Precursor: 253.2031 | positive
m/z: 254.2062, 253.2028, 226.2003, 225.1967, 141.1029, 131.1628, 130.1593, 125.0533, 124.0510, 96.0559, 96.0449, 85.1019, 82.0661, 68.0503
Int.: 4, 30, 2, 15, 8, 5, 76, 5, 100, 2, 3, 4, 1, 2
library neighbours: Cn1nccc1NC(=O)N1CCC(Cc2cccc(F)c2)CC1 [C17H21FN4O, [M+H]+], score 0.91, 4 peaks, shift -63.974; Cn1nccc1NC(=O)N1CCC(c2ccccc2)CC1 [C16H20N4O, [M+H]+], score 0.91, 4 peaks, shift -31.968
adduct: [M+H]+
neutral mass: 252.1950
formula: C13H24N4O
smiles: c1[nH]nnc1CCC(=O)N(CC)CC(CC)CC
instrument: Bruker timsTOF Pro 2
collision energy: 20/40/60 eV combined
ccs: 163.7
